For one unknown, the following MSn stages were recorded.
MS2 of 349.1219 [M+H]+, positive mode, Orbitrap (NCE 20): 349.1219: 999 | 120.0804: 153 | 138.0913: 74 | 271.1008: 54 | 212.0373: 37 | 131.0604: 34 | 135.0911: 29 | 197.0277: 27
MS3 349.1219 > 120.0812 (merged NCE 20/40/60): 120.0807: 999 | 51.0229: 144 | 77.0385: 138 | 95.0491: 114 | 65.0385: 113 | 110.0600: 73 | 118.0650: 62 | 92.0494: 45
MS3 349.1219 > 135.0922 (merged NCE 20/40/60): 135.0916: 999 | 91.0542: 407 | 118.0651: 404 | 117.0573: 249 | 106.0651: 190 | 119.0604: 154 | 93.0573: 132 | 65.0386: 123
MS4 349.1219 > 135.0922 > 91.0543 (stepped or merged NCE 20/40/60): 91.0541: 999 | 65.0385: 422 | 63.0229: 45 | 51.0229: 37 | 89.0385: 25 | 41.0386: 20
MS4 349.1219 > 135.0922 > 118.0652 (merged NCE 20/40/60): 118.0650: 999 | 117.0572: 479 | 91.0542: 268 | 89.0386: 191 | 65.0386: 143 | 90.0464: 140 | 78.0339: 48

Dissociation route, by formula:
C17H21N2O4S+ -(C9H11NO4S)-> C8H10N+
C17H21N2O4S+ -(C9H10O4S)-> C8H11N2+ -(CH4N2)-> C7H7+
C17H21N2O4S+ -(C9H10O4S)-> C8H11N2+ -(H3N)-> C8H8N+
Q: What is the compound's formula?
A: C17H20N2O4S
Q: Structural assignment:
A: CCc1cccnc1CNS(=O)(=O)c1cc(C(=O)O)cc(C)c1C
